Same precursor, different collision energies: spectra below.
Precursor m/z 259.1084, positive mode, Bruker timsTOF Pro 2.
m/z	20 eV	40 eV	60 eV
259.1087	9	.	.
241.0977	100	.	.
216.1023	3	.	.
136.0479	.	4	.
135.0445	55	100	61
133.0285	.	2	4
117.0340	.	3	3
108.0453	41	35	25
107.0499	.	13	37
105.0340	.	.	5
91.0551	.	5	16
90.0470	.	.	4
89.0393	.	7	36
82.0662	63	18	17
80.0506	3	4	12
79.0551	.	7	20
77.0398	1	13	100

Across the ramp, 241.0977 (C14H13N2O2+) is the base peak at the low end and 77.0398 (C6H5+) at the high end.
Q: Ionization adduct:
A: [M+H]+
Q: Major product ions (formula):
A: 241.0977 C14H13N2O2+, 135.0445 C8H7O2+, 108.0453 C6H6NO+, 107.0499 C7H7O+, 91.0551 C7H7+, 89.0393 C7H5+, 82.0662 C5H8N+, 80.0506 C5H6N+
Q: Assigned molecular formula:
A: C14H14N2O3
Q: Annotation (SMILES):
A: Cn1cccc1C(=O)NCc1cccc(C(=O)O)c1
